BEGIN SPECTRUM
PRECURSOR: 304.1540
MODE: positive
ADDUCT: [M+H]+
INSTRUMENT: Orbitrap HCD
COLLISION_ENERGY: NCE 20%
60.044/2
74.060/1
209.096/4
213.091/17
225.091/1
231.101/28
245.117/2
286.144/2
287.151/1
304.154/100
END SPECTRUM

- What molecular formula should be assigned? C17H21NO4
- To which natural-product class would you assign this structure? Alkaloids / Tyrosine alkaloids / Amarylidaceae alkaloids
- What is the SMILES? COc1ccc2c3c1OC1CC(O)C=CC31CC[N+](C)([O-])C2
- Identity: Galanthamine N-Oxide
- Which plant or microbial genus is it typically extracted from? Lycoris
